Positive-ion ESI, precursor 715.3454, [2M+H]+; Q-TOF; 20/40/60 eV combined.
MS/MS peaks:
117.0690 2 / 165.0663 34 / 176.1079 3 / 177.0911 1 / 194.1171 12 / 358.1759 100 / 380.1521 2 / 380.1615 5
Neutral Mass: 357.1689
Formula: C19H23N3O4
Groups: carboxylic acid, urea, benzene ring, pyridine
Smiles: Cc1cc(=O)n(C)cc1NC(=O)NC(CCC(=O)O)Cc1ccccc1
